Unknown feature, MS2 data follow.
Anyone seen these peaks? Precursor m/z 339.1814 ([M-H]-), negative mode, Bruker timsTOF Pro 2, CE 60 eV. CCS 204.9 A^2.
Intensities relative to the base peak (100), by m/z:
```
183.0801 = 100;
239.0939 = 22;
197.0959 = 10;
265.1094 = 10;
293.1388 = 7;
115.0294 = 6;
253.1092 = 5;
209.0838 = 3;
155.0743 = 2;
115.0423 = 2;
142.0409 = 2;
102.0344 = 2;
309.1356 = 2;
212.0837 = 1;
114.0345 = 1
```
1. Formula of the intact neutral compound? C19H24N4O2
2. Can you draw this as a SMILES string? CCOC1CCCN(C(=O)c2ccc(-c3nc(C4CC4)n[nH]3)cc2)C1
